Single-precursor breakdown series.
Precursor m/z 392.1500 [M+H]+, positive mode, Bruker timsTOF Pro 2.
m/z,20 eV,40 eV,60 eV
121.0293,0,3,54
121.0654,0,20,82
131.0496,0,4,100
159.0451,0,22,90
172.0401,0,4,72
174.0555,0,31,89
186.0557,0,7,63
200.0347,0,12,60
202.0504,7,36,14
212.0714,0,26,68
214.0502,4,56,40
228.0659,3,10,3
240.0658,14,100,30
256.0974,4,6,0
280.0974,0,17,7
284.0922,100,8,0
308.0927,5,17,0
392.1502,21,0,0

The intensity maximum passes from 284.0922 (C16H14NO4+) at low energy to 131.0496 (C9H7O+) at high energy.
Main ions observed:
308.0927 C18H14NO4+; 284.0922 C16H14NO4+; 280.0974 C17H14NO3+; 240.0658 C14H10NO3+; 214.0502 C12H8NO3+; 212.0714 C13H10NO2+; 202.0504 C11H8NO3+; 200.0347 C11H6NO3+
Neutral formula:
C23H21NO5
Please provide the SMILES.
COc1ccc(C2c3c(oc4ccccc4c3=O)C(=O)N2CC2CCCO2)cc1
